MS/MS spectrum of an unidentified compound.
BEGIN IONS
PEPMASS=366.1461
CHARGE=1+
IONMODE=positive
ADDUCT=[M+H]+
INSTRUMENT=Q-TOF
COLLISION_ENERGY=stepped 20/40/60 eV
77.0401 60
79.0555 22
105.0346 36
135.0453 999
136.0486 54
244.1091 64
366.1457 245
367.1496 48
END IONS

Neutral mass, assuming [M+H]+: 366.1461 - 1.0073 = 365.1388 Da.
My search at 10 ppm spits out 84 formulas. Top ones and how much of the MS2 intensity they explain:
C17H20FN3O5 +0.3 ppm, 96%
C13H19N9O2S +1.6 ppm, 96%
C14H21F2N3O6 -2.8 ppm, 96%
C20H19N3O4 +3.5 ppm, 96%
C10H17F2N9O4 +4.6 ppm, 96%
Coverage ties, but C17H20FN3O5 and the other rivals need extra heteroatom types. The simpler C20H19N3O4 is right (+3.5 ppm; RDBE 13).
Fragments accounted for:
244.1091 C13H14N3O2+, loss of C7H6O2
135.0453 C8H7O2+, loss of C12H13N3O2; methylenedioxybenzyl or methoxybenzoyl
105.0346 C7H5O+, loss of C13H15N3O3
77.0401 C6H5+, loss of C14H15N3O4; phenyl
This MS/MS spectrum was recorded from CCOc1ccccc1-n1ccnc(NCc2ccc3c(c2)OCO3)c1=O, which has the formula C20H19N3O4.
